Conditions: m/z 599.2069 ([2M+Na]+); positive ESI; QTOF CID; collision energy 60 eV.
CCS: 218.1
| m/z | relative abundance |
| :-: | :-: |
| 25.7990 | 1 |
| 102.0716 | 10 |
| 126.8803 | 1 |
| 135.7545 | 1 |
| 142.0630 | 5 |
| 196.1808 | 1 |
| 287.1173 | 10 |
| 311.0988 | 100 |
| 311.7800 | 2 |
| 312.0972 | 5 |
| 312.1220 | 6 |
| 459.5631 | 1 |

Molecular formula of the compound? C13H15F3N2O2. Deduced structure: O=C(NCc1ccc(F)c(F)c1)N1CC(F)CC1CO. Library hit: N-[(3,4-difluorophenyl)methyl]-4-fluoro-2-(hydroxymethyl)pyrrolidine-1-carboxamide.
